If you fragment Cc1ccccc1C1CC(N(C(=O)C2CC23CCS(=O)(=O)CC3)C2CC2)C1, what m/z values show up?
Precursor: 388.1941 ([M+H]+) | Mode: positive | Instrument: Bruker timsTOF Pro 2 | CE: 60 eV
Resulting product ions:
77.0398 46 C6H5+
79.0556 8 C6H7+
91.0555 83 C7H7+
93.0709 41 C7H9+
103.0555 8 C8H7+
105.0707 100 C8H9+
115.0553 36 C9H7+
117.0707 55 C9H9+
127.0548 5 C10H7+
128.0629 21 C10H8+
129.0711 31 C10H9+
130.0783 94 C10H10+
143.0865 22 C11H11+
145.1022 76 C11H13+
CCS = 196.9
